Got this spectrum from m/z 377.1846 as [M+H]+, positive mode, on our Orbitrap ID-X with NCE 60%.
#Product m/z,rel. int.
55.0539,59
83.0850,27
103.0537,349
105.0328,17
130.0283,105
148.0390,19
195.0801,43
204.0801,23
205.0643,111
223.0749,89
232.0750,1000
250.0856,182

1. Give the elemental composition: C23H24N2O3
2. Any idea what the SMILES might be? O=C(NC1CCCCC1)C(Cc1ccccc1)N1C(=O)c2ccccc2C1=O
